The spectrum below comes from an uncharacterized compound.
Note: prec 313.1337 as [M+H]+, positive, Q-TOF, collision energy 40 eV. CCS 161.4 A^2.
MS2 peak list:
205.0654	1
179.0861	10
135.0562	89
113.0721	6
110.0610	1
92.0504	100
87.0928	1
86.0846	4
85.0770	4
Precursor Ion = C13H21N4O3S+
Formula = C13H20N4O3S
Rdbe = 6
Smiles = CCS(=O)(=O)N1CCN(C(=O)NCc2ccccn2)CC1
